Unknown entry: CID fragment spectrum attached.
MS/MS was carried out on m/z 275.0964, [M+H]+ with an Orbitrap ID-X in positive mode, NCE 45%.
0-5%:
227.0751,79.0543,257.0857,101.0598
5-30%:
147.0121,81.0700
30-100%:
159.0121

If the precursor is [M+H]+, then M = 275.0964 - 1.0073 = 274.0891 Da.
Elemental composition C12H16ClFN2O2 (+2.5 ppm, RDBE 5), picked from 16 formulas within 5 ppm.
MS2 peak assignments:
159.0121 C6H5ClFN2+, loss of C6H12O2
147.0121 C5H5ClFN2+, loss of C7H12O2
81.0700 C6H9+, loss of C6H8ClFN2O2
Annotated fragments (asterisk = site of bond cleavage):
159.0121 *CNc1c(F)cncc1Cl
147.0121 *Nc1c(F)cncc1Cl
Annotation: OC1(CCNc2c(F)cncc2Cl)CCOCC1, C12H16ClFN2O2
